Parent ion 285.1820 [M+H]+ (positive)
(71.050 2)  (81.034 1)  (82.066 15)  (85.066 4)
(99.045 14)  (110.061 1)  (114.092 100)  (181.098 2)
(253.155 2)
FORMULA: C14H24N2O4
FRAGMENTS: 114.092 C6H12NO+, 99.045 C5H7O2+, 85.066 C5H9O+, 82.066 C5H8N+
SMILES: C1(COC)(C(N)=O)CCCN1C(=O)C1CC(OCC)C1
INSTRUMENT: Bruker timsTOF Pro 2
COLLISION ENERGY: 40 eV
